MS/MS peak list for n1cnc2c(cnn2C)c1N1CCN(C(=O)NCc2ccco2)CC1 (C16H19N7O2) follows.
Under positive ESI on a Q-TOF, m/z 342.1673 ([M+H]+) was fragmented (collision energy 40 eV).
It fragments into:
176.094 (999), 81.034 (863), 202.110 (428), 245.115 (350), 219.136 (129), 203.107 (123), 149.083 (78), 150.078 (36), 174.078 (32), 133.052 (32), 70.066 (26)
Ion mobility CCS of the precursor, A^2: 169.1
